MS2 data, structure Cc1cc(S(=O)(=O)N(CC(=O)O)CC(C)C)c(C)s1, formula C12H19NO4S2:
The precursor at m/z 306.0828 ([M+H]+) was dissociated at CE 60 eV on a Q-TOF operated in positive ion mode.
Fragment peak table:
ProductMz	127.0217	111.0267	110.0180	109.0111	99.0265	97.0104	86.0969	85.0108	82.9950	78.0464	77.0388	72.9905	70.9953	68.9794	67.0546	65.0386
abundance	0.341	0.600	0.049	0.052	0.191	0.029	0.197	0.190	0.087	0.817	1.000	0.026	0.446	0.095	0.869	0.386
label	-	C6H7S+	C6H6S+	C6H5S+	C5H7S+	C5H5S+	C5H12N+	-	-	-	-	-	-	-	C5H7+	C5H5+
Collision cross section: 159.7
